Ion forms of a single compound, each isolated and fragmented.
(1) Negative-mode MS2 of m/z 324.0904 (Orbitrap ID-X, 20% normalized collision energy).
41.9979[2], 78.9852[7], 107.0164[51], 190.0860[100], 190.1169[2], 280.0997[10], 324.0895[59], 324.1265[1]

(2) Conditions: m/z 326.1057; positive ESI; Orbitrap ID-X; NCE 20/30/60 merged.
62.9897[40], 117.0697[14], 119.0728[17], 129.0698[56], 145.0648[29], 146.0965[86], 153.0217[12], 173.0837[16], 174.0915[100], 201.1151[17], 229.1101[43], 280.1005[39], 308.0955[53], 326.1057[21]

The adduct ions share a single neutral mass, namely 325.0977 from 324.0904 as [M-H]-; 325.0984 from 326.1057 as [M+H]+.
{"formula": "C15H19NO5S", "fragments": "from the [M-H]- precursor, 280.0997 C14H18NO3S-; 190.0860 C11H12NO2-; 107.0164 C3H7O2S-; 78.9852 CH3O2S-", "smiles": "c1ccccc1C1CN(C(=O)C(C)S(C)(=O)=O)CC1C(=O)O"}
